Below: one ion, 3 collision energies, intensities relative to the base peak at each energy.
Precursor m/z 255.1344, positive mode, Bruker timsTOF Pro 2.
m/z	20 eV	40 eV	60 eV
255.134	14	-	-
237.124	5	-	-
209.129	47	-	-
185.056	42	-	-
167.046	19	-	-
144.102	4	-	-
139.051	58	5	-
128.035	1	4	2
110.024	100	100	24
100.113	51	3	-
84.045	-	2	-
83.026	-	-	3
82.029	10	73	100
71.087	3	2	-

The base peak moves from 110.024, C5H4NO2+, at the lowest energy to 82.029, C4H4NO+, at the highest.
Adduct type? [M+H]+. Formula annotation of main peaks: 209.129 C11H17N2O2+; 185.056 C7H9N2O4+; 167.046 C7H7N2O3+; 139.051 C6H7N2O2+; 110.024 C5H4NO2+; 100.113 C6H14N+; 82.029 C4H4NO+. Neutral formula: C12H18N2O4. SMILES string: c1nc(C)c(C(=O)N(CC(=O)O)CC(C)(C)C)o1.
